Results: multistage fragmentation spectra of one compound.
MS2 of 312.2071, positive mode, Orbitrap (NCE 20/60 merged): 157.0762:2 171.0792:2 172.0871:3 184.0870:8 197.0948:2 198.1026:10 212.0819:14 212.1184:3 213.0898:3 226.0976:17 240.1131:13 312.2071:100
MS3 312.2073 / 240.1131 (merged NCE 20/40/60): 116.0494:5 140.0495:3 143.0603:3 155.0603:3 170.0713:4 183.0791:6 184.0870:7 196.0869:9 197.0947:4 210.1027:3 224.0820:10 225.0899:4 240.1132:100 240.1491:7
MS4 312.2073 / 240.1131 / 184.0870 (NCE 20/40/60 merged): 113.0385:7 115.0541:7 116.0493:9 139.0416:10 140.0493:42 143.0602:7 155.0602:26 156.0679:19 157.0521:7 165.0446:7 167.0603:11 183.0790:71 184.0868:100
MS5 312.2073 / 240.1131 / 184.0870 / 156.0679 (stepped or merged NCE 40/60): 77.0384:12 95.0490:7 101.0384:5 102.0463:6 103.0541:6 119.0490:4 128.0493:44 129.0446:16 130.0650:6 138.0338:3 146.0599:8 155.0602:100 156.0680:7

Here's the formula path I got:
C19H26N3O+, minus C5H12 gives C14H14N3O+, minus C3H4O gives C11H10N3+, minus CH2N gives C10H8N2+
1. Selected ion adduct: [M+H]+
2. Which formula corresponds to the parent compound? C19H25N3O
3. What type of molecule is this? Pyridines and derivatives / 3-pyridinecarbonitriles
4. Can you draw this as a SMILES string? CCCCCc1nc(N)c(C#N)c(-c2ccco2)c1CCCC
